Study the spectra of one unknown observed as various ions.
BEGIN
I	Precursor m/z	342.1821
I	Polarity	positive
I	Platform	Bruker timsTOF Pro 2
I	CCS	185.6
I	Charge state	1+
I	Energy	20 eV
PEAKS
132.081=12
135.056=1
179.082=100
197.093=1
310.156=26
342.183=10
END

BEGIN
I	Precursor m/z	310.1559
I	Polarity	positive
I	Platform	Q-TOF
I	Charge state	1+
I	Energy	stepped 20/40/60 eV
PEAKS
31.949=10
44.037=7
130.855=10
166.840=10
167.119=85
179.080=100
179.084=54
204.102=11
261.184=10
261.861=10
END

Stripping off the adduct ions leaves 341.1748 from 342.1821 as [M+H]+, 341.1748 from 310.1559 as [M+H-CH3OH]+.
Formula	C19H23N3O3
Fragments	from the [M+H]+ precursor, 310.156 C18H20N3O2+; 179.082 C9H11N2O2+; 132.081 C9H10N+
Smiles	COC1(c2ccccc2)CN(C(=O)c2n[nH]c3c2CC(C)OC3C)C1
